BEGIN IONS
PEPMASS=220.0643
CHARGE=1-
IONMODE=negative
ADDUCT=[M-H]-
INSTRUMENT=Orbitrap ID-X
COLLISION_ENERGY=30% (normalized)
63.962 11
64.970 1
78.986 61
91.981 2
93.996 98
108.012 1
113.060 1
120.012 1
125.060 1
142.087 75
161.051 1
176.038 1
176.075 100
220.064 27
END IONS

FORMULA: C8H15NO4S
SMILES: C1CN(S(C)(=O)=O)CCC1CC(=O)O
